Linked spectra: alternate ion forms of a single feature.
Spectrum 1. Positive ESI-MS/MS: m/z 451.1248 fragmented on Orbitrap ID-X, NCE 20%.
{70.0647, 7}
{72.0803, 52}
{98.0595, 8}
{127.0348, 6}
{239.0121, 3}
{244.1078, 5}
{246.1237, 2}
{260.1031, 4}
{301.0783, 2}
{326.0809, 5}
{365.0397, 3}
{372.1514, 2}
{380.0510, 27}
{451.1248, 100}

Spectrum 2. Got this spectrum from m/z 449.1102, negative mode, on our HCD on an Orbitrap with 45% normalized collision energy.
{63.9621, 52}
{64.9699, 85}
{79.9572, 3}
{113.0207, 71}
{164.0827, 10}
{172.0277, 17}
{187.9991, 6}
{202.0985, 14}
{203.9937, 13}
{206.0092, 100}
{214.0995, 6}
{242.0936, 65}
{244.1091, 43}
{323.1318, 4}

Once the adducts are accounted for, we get 450.1175 from 451.1248 as [M+H]+; 450.1175 from 449.1102 as [M-H]-.
Q: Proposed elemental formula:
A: C20H20F2N4O4S
Q: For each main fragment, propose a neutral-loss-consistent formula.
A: from the [M+H]+ precursor, 380.0510 C16H12F2N3O4S+, 127.0348 C7H5F2+, 98.0595 C5H8NO+, 72.0803 C4H10N+, 70.0647 C4H8N+
Q: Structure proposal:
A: Cc1oc(-c2[nH]ncc2C(=O)N2CCCC2)cc1S(=O)(=O)NCc1cc(F)ccc1F
Q: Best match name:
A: N-[(2,5-DIFLUOROPHENYL)METHYL]-2-METHYL-5-[4-(PYRROLIDINE-1-CARBONYL)-1H-PYRAZOL-5-YL]FURAN-3-SULFONAMIDE
